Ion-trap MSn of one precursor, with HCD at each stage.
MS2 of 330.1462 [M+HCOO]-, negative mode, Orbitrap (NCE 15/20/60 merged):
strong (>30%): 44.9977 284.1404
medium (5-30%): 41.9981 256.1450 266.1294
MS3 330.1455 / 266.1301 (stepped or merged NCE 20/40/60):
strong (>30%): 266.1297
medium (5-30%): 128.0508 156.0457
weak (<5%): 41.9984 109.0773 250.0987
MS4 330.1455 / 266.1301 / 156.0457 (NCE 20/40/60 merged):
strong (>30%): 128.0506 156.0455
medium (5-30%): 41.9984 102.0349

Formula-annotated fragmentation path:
C17H20N3O4-, minus CH4O3 gives C16H16N3O-, minus C6H10N2 gives C10H6NO-
formula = C16H19N3O2
smiles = CCc1nn(C)cc1C(=O)NC1c2ccccc2CC1O
